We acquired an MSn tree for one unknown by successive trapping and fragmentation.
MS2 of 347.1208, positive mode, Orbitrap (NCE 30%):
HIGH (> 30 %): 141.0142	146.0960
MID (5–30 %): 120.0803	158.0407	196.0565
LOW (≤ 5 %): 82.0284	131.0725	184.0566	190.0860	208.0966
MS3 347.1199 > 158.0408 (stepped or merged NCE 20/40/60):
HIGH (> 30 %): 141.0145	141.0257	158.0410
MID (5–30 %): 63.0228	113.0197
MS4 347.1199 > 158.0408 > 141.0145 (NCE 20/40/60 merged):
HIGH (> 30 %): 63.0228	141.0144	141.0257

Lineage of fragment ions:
C18H17F2N2O3+ -(C11H11NO2)-> C7H6F2NO+ -(H3N)-> C7H3F2O+
- Adduct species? [M+H]+
- What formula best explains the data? C18H16F2N2O3
- Enter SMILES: Cc1ccc(N2CC(CNC(=O)c3c(F)cccc3F)OC2=O)cc1
